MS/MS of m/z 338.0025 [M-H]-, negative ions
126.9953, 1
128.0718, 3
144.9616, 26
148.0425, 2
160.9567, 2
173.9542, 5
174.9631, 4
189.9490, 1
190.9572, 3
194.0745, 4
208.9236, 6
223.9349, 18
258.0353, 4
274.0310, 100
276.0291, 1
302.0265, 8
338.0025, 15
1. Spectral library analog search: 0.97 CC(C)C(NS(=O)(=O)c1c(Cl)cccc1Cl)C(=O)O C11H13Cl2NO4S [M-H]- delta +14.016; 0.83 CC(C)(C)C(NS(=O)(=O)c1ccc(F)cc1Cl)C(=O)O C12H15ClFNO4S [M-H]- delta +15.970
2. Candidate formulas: C12H15Cl2NO4S (-0.3 ppm), C13H8Cl2FN5O (+2.3 ppm), C9H14N3O5PS2 (-4.3 ppm); 110 CHNOPSFCl formulas within 10 ppm
3. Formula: C12H15Cl2NO4S
4. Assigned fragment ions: 302.0265 C12H13ClNO4S-; 274.0310 C11H13ClNO3S-; 223.9349 C6H4Cl2NO2S-; 208.9236 C6H3Cl2O2S-; 144.9616 C6H3Cl2-
5. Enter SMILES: c1(S(=O)(=O)NC(CC(C)C)C(=O)O)c(Cl)cccc1Cl
6. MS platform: Bruker timsTOF Pro 2
7. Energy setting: 20 eV
8. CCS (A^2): 236.0
